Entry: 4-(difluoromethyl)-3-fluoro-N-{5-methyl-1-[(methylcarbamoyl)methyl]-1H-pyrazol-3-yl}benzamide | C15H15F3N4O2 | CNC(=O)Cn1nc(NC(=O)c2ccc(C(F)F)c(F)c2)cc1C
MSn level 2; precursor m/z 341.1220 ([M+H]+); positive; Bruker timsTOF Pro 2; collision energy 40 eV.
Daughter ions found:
strong (>30%): 173.0211 [C8H4F3O+] 282.0851 [C13H11F3N3O+] 323.1116 [C15H14F3N4O+]
medium (5-30%): 111.0556 136.0509 [C6H6N3O+] 145.0263 [C7H4F3+] 159.0420 241.0584 252.0746 [C12H9F3N3+] 264.0898
weak (<5%): 109.0451 [C7H6F+] 141.0514 155.0305 [C8H5F2O+] 164.0509 266.0905 [C13H11F3N3+] 270.0857 [C12H11F3N3O+] 292.0692 [C14H9F3N3O+]
CCS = 182.3
